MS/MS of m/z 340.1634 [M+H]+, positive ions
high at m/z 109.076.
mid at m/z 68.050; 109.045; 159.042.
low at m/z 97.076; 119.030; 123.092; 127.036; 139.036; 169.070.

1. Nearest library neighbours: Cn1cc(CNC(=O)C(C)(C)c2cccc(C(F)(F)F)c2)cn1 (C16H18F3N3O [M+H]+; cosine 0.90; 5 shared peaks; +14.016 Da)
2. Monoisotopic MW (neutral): 339.1558
3. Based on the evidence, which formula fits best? C17H20F3N3O
4. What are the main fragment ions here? 159.042 C8H6F3+; 109.076 C6H9N2+; 109.045 C7H6F+
5. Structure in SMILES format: Cc1n[nH]c(C)c1CCC(=O)N(C)Cc1ccc(C(F)(F)F)cc1
6. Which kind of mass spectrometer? Bruker timsTOF Pro 2
7. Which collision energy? 60 eV
8. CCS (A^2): 167.5
